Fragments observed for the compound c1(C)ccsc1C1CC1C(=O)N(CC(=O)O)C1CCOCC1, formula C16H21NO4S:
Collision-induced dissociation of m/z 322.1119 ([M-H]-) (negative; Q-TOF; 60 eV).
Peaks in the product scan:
M/Z | int | label
---: | ---: | ---:
163.0238 | 44 | C9H7OS-
158.0834 | 4 | C7H12NO3-
137.0471 | 4 | 
137.0442 | 4 | C8H9S-
135.0279 | 34 | C8H7S-
122.0183 | 10 | 
121.0113 | 6 | C7H5S-
97.0128 | 100 | C5H5S-
96.0063 | 5 | 
96.0039 | 10 | C5H4S-
70.9995 | 8 | 
70.9968 | 14 | 
Ion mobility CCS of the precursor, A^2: 180.5
